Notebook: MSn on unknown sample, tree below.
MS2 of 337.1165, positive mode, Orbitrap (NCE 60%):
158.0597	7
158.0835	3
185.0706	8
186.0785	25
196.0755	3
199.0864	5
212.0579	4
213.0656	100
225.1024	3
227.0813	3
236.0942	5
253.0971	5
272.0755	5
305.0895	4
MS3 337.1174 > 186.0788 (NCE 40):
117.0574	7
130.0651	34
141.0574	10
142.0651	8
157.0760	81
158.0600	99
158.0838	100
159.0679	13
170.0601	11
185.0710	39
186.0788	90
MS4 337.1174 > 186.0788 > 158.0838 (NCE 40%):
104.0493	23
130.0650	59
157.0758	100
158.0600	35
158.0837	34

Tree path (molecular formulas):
C17H16F3N2O2+ -(C6H6F3O)-> C11H10N2O+ -(CO)-> C10H10N2+
{"adduct": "[M+H]+", "formula": "C17H15F3N2O2", "smiles": "COc1ccc(-c2cccnc2)cc1NC(=O)C1(C(F)(F)F)CC1"}
